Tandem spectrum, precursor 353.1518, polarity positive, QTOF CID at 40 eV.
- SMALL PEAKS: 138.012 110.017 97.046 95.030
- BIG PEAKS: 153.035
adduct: [M+H]+
neutral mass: 352.1435
precursor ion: C17H22FN2O5+
fragments: 153.035 C8H6FO2+; 138.012 C7H3FO2+
formula: C17H21FN2O5
rdbe: 8
groups: carboxylic acid; amide; methoxy; tertiary amine; benzene ring; piperazine; aryl fluoride
smiles: COc1cccc(F)c1C(=O)N1CCN(C2(C(=O)O)CCOC2)CC1
name: 3-[4-(2-fluoro-6-methoxybenzoyl)piperazin-1-yl]oxolane-3-carboxylic acid
